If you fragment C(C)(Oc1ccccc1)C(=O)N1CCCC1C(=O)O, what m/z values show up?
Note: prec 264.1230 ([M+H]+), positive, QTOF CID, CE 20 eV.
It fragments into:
high: [70.065 116.071 121.065 142.087]
mid: [93.070 170.082 171.089 190.123 218.118 264.123]
low: [77.039 124.076]
CCS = 158.0
